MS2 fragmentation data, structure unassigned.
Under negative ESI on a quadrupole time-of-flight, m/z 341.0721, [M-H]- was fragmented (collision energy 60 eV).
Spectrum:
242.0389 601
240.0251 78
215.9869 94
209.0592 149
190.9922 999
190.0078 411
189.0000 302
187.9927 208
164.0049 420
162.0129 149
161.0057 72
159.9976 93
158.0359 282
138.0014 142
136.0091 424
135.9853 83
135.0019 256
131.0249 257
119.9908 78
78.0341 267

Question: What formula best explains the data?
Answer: C16H14N4O3S
Question: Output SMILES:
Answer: CCOC(=O)Nc1nc2ccc(NC(=O)c3ccncc3)cc2s1
Question: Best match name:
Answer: ethyl N-[6-(pyridine-4-amido)-1,3-benzothiazol-2-yl]carbamate
